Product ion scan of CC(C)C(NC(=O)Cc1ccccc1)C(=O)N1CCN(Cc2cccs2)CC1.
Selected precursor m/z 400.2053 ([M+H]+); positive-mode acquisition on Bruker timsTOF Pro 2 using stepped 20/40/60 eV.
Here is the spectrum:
72.082	9	C4H10N+
85.077	3	C4H9N2+
91.055	7	C7H7+
97.012	81	C5H5S+
183.096	100	C9H15N2S+
190.123	26	C12H16NO+
218.118	13	C13H16NO2+
400.207	30	C22H30N3O2S+
Collision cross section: 193.4
